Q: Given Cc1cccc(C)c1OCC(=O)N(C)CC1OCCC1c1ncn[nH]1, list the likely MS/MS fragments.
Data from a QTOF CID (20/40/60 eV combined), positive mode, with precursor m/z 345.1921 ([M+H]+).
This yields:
{"mzs": [345.192,137.083,152.083,123.044,98.061,180.101,134.072,108.056], "intensities": [100,46,29,19,17,17,13,10]}
